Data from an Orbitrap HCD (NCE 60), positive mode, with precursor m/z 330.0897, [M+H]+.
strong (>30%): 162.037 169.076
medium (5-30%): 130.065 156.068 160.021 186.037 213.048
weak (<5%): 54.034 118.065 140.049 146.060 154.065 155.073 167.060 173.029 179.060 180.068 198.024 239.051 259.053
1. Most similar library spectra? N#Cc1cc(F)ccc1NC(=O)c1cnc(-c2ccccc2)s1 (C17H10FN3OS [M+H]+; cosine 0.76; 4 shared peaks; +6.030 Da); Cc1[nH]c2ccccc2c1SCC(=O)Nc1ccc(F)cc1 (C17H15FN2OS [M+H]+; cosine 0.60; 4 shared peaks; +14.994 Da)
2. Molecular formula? C16H15N3O3S
3. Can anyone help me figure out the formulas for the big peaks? 213.048 C12H9N2S+, 130.065 C9H8N+
4. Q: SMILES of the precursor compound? C(NC(=O)c1csc(-c2cc3ccccc3n2C)n1)C(=O)OC
